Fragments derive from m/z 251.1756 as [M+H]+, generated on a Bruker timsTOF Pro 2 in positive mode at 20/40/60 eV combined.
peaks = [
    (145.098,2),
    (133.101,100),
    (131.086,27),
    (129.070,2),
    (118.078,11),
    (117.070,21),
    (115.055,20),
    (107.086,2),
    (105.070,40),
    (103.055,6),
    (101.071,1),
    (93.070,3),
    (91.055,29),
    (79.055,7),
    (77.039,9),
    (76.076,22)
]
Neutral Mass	250.1681
Candidate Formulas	C14H22N2O2 (+0.8 ppm), C9H23ClN6 (+4.2 ppm), C13H27ClO2 (-6.5 ppm), C7H19FN8O (+6.9 ppm); 7 CHNOPSFCl formulas within 10 ppm
Formula	C14H22N2O2
Fragments	133.101 C10H13+; 131.086 C10H11+; 118.078 C9H10+; 117.070 C9H9+; 115.055 C9H7+; 105.070 C8H9+; 91.055 C7H7+; 76.076 C3H10NO+
Smiles	Cc1cccc(C)c1C(C)NC(=O)NCC(C)O
